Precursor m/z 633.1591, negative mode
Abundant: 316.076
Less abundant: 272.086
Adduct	[2M-H]-
Neutral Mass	317.0834
Formula	C15H15N3O3S
Smiles	O=C(O)c1cccc(C(=O)NC2(c3nccs3)CCCC2)n1
Name	6-{[1-(1,3-thiazol-2-yl)cyclopentyl]carbamoyl}pyridine-2-carboxylic acid
Instrument	Bruker timsTOF Pro 2
Collision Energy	20 eV
Ccs	244.9
